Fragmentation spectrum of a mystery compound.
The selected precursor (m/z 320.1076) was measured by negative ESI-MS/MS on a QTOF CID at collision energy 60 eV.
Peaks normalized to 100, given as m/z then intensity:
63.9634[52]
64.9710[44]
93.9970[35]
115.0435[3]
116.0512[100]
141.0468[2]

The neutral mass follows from [M-H]- as 320.1076 + 1.0073 = 321.1149 Da.
52 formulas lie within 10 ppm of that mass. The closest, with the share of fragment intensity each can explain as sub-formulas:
C15H19N3O3S +0.5 ppm, 100%
C11H23F3NO2PS +3.0 ppm, 100%
C12H20FN3O4S -3.0 ppm, 100%
C9H20N7O2PS +3.7 ppm, 100%
C13H24NO4PS -4.6 ppm, 100%
Coverage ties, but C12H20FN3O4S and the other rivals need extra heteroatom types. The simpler C15H19N3O3S is right (+0.5 ppm; RDBE 8).
Proposed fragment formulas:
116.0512 C8H6N-, loss of C7H12N2O3S
93.9970 CH4NO2S-, loss of C14H14N2O
64.9710 HO2S-, loss of C15H17N3O
63.9634 O2S-, loss of C15H18N3O
Candidate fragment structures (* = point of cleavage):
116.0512 *c1cc2ccccc2[nH]1
93.9970 *S(=O)(=O)NC
So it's CNS(=O)(=O)CC1CCCN1C(=O)c1cc2ccccc2[nH]1, which fits C15H19N3O3S.
